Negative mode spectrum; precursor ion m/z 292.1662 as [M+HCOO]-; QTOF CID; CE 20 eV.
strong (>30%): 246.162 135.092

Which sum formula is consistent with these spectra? C14H21N3O. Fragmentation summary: 246.162 C14H20N3O-, 135.092 C8H11N2-. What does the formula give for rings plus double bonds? 6. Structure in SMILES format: Cc1cc(C)c(NC(=O)NC2CCCC2)c(C)n1.
